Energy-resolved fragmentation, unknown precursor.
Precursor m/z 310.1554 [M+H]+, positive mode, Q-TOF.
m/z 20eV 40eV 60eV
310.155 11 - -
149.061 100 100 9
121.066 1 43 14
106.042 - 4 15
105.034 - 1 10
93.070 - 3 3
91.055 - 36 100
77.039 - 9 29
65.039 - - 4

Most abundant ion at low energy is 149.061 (C9H9O2+); at high energy it is 91.055 (C7H7+).
Question: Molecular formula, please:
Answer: C18H19N3O2
Question: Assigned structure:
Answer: COc1cc(C(=O)N(CCC#N)Cc2ccccn2)ccc1C
